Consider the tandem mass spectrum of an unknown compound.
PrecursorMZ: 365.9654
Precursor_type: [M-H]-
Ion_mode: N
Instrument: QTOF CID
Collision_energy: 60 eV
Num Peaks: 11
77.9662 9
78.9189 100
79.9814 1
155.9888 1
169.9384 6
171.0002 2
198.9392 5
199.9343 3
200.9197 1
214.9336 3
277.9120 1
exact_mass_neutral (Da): 366.9725. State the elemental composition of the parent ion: C11H13BrNO6S-. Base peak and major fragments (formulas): 169.9384 C6H3BrO-; 78.9189 Br-; 77.9662 NO2S-. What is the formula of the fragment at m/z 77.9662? NO2S-. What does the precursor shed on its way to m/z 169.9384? C5H10NO5S. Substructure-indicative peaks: 78.9189 = bromide. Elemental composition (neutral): C11H14BrNO6S. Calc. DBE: 5. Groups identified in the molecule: carboxylic acid, methoxy, sulfonamide, benzene ring, aryl bromide. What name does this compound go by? 3-(4-bromo-2,5-dimethoxybenzenesulfonamido)propanoic acid. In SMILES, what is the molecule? COc1cc(S(=O)(=O)NCCC(=O)O)c(OC)cc1Br.
